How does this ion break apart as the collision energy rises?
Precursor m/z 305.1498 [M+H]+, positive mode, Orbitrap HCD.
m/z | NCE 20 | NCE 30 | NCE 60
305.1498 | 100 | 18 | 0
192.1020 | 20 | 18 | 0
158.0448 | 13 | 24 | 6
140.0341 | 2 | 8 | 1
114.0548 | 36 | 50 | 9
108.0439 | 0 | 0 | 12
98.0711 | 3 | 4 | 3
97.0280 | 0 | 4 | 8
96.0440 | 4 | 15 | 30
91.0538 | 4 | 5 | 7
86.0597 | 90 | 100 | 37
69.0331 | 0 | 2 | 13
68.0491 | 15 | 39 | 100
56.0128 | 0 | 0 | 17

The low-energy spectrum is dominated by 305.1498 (C16H21N2O4+), the high-energy spectrum by 68.0491 (C4H6N+).
Formula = C16H20N2O4
Smiles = C(C)CCOc1ccc(NC(=O)N2CC3CC2C(=O)O3)cc1
